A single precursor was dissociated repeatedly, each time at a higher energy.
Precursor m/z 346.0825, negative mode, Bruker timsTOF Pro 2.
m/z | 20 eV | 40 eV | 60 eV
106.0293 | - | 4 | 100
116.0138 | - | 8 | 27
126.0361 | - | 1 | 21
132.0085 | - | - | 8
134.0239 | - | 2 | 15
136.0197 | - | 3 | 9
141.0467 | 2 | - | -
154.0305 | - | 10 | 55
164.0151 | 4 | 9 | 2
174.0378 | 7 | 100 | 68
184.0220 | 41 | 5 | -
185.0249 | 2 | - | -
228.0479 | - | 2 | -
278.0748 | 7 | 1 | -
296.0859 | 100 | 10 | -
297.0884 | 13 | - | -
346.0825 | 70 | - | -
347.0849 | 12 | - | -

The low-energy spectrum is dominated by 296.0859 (C13H12F2N3O3-), the high-energy spectrum by 106.0293 (C6H4NO-).
Note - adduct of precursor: [M-H]-. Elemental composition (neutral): C14H13F4N3O3. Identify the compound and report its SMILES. CC(C(=O)Nc1ccc(OC(F)F)cc1OC(F)F)n1ccnc1.
